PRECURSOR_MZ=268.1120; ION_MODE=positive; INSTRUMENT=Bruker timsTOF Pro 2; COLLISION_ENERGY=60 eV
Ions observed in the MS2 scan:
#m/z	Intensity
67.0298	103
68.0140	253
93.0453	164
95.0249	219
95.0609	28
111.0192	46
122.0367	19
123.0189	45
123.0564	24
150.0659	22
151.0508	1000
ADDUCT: [M+H]+
FORMULA: C12H17N3O2S
GROUPS: amide; thioether; pyrazole
SMILES: CC1CSCCN1C(=O)c1cc2n(n1)CCCO2
